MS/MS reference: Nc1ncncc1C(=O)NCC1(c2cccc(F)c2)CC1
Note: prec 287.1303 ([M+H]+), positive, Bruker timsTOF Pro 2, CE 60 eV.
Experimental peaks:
```text
Mz: 109.0454, height: 100, id: C7H6F+
Mz: 101.0391, height: 34, id: C8H5+
Mz: 95.0248, height: 26
Mz: 122.0354, height: 22, id: C5H4N3O+
Mz: 121.0467, height: 21, id: C8H6F+
Mz: 133.0453, height: 17, id: C9H6F+
Mz: 134.0533, height: 15, id: C9H7F+
Mz: 83.0295, height: 14
Mz: 128.0626, height: 10
Mz: 146.0534, height: 9, id: C10H7F+
Mz: 127.0548, height: 7
Mz: 75.0231, height: 7, id: C6H3+
Mz: 68.0134, height: 5
Mz: 94.0406, height: 4
Mz: 95.0487, height: 4
Mz: 129.0452, height: 3
Mz: 147.0611, height: 3, id: C10H8F+
```
Ion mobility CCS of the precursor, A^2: 168.3
